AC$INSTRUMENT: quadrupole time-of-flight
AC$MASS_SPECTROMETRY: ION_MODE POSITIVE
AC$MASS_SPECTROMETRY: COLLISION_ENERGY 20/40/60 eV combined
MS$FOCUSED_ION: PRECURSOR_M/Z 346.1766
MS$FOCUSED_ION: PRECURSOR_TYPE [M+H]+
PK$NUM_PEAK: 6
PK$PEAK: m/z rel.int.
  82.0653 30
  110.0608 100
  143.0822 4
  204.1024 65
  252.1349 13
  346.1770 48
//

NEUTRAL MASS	345.1689
PRECURSOR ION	C18H24N3O4+
FRAGMENTS	204.1024 C12H14NO2+; 110.0608 C6H8NO+; 82.0653 C5H8N+
FORMULA	C18H23N3O4
RDBE	9
GROUPS	amide; lactam; benzene ring
SMILES	CC1(C(=O)NC2CC(=O)N(CCOc3ccccc3)C2)CCNC1=O
